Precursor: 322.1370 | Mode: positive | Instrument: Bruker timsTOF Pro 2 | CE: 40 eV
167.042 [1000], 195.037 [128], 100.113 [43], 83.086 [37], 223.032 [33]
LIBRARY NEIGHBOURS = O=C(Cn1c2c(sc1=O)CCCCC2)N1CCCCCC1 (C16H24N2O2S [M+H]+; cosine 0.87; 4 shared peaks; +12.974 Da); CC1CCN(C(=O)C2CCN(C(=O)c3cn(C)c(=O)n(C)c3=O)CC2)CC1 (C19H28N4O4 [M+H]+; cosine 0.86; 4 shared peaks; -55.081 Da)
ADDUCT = [M+H]+
CANDIDATE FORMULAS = C10H23Cl2F2N5 (-0.4 ppm), C16H17F2N3O2 (+2.6 ppm), C10H19N5O7 (+4.0 ppm), C16H20FN3OS (-4.3 ppm), C18H24ClNS (-6.5 ppm); 42 CHNOPSFCl formulas within 10 ppm
FORMULA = C16H17F2N3O2
SMILES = CC1(C)CCCN1C(=O)Cn1c(=O)cnc2cc(F)c(F)cc21
